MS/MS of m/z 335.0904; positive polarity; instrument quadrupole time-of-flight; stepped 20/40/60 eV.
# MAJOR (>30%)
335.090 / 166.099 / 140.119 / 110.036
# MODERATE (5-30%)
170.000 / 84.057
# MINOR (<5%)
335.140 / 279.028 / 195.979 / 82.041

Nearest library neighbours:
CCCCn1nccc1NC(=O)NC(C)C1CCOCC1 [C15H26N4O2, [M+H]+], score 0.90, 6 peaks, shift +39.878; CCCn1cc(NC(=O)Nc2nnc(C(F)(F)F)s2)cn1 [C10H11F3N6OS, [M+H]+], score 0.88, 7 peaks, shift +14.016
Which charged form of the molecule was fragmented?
[M+H]+
What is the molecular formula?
C11H13F3N6OS
Name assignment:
3-[1-(2-methylpropyl)-1H-pyrazol-4-yl]-1-[5-(trifluoromethyl)-1,3,4-thiadiazol-2-yl]urea
Annotation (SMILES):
CC(C)Cn1cc(NC(=O)Nc2nnc(C(F)(F)F)s2)cn1
